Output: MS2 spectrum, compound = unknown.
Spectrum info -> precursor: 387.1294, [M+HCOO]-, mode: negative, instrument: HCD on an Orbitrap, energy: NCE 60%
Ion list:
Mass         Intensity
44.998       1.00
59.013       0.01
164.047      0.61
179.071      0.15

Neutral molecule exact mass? 342.1315
Composition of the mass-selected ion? C17H23O10-
Fragmentation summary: 179.071 C10H11O3-, 164.047 C9H8O3-, 44.998 CHO2-
Formula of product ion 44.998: CHO2-
The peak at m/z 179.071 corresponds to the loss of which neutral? C7H12O7
Formula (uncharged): C16H22O8
Double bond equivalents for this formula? 6
Assigned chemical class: Organic oxygen compounds / Organooxygen compounds
Which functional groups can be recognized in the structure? ketone; alcohol; methoxy; glycoside; benzene ring
SMILES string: CCC(=O)c1ccc(OC2OC(CO)C(O)C(O)C2O)c(OC)c1
What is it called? Praeroside
